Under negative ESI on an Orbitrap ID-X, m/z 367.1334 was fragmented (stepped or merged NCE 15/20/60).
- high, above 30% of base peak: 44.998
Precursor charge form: [M+HCOO]-
Theoretical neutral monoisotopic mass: 322.1354
What's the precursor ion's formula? C15H17F2N6O3-
What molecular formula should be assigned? C14H16F2N6O
Rings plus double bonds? 9
Groups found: amide; pyrazole
Proposed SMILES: CN(C(=O)c1cn(C)nc1C(F)F)C1CN(c2cnccn2)C1
